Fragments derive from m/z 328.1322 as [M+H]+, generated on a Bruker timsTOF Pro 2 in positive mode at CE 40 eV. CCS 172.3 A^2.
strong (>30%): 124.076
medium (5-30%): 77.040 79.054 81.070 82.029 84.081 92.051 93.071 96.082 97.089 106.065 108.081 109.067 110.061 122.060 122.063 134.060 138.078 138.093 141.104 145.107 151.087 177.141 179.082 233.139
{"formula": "C14H21N3O4S", "smiles": "CNS(=O)(=O)C1CCN(C(=O)c2noc3c2CCCC3)CC1"}
